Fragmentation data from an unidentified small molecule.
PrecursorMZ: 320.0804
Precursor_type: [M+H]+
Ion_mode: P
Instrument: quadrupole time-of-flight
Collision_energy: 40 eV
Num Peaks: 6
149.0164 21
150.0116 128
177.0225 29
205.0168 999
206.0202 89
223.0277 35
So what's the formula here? C15H14ClN3O3. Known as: (2R)-1-[3-(4-chlorophenyl)-1H-pyrazole-5-carbonyl]pyrrolidine-2-carboxylic acid. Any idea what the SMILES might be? O=C(O)C1CCCN1C(=O)c1cc(-c2ccc(Cl)cc2)n[nH]1.
